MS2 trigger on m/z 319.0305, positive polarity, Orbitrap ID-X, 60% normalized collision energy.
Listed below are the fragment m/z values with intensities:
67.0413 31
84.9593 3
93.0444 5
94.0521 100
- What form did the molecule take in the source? [M+H]+
- Possible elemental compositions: C15H11ClN2O2S (+0.8 ppm), C23H7Cl (-1.3 ppm), C11H14Cl2F2O4 (-1.6 ppm), C11H9F2N2O5P (+4.7 ppm), C11H4F2N8S (-4.9 ppm); 50 CHNOPSFCl formulas within 5 ppm
- what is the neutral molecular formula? C15H11ClN2O2S
- Give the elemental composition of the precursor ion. C15H12ClN2O2S+
- What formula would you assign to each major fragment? 94.0521 C5H6N2+, 93.0444 C5H5N2+
- What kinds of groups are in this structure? sulfonamide; benzene ring; pyridine; aryl chloride
- Inferred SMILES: O=S(=O)(Nc1cccnc1)c1ccc(Cl)c2ccccc12
